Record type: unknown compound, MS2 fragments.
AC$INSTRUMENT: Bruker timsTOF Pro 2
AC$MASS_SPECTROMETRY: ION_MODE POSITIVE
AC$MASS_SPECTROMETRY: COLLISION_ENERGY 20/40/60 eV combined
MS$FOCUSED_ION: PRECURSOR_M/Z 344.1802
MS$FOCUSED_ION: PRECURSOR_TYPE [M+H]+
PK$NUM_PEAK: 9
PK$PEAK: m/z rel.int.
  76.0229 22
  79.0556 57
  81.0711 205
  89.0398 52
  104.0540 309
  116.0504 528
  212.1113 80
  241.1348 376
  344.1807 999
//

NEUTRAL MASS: 343.1718
PRECURSOR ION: C19H26N3OS+
FRAGMENTS: 241.1348 C15H17N2O+, 212.1113 C11H18NOS+, 116.0504 C8H6N+, 104.0540 C4H10NS+, 81.0711 C6H9+
FORMULA: C19H25N3OS
RDBE: 9
GROUPS: amide, secondary amine, nitrile, thioether, benzene ring
SMILES: N1(C(=O)C2CCC(NCc3ccc(C#N)cc3)CC2)CCSCC1
